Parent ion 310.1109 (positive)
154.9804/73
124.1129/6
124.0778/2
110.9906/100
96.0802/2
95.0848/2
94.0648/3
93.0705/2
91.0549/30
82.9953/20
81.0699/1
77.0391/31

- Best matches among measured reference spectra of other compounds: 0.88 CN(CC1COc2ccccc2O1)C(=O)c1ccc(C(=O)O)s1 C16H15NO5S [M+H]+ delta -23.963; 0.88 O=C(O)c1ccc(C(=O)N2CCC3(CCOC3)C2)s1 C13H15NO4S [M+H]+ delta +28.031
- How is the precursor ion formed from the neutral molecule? [M+H]+
- Calculate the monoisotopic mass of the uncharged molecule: 309.1035
- Possible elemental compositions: C15H19NO4S (+0.5 ppm), C18H16ClN3 (+1.1 ppm), C8H19N7O2S2 (-1.8 ppm), C8H16F5N5S (-3.3 ppm); 42 CHNOPSFCl formulas within 10 ppm
- State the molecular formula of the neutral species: C15H19NO4S
- Annotated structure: COC1CC(N(C)C(=O)c2ccc(C(=O)O)s2)C12CCC2
- Instrument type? Bruker timsTOF Pro 2
- CE: 60 eV
- CCS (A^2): 171.1
